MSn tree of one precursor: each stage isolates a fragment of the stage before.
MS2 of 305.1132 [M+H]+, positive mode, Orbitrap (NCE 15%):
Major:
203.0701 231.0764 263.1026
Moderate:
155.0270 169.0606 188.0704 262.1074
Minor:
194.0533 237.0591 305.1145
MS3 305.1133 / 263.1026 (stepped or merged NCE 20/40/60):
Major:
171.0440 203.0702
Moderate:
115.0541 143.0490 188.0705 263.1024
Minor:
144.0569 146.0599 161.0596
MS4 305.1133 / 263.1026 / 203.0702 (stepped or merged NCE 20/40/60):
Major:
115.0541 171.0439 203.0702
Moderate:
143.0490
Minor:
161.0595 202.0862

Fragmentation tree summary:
C15H17N2O5+, minus C2H2O gives C13H15N2O4+, minus CH4N2O gives C12H11O3+
{"formula": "C15H16N2O5", "name": "(Chimeric precursor selection)", "smiles": "COC(=O)C1C2c3ccccc3OC1(C)NC(=O)N2C(C)=O"}
